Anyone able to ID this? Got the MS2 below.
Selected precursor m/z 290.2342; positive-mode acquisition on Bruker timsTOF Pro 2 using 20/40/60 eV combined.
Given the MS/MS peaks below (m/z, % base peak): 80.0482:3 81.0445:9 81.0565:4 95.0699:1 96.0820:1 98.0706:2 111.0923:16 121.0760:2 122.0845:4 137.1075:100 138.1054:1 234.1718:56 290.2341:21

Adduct [M+H]+ -> M = 290.2342 - 1.0073 = 289.2269 Da
Formula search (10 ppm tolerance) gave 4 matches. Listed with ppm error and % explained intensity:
C16H27N5 +1.0 ppm, 97%
C13H28FN5O -3.0 ppm, 14%
C15H32ClN3 -5.4 ppm, 28%
C15H31NO4 +5.6 ppm, 28%
Final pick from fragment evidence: C16H27N5, at +1.0 ppm, RDBE 6.
The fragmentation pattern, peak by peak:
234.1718 C12H20N5+, loss of butene (C4H8)
137.1075 C8H13N2+, loss of C8H15N3
122.0845 C7H10N2+, loss of C9H18N3
111.0923 C6H11N2+, loss of C10H17N3
81.0445 C4H5N2+, loss of C12H23N3
Substructures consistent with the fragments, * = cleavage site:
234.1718 *n1cc(CNC(C)c2c(C)nn(C)c2C)cn1
122.0845 *c1cnn(C(C)(C)C)c1
111.0923 *c1c(C)nn(C)c1C
81.0445 *Cc1cnn(*)c1
Formula C16H27N5 - structure Cc1nn(C)c(C)c1C(C)NCc1cnn(C(C)(C)C)c1.
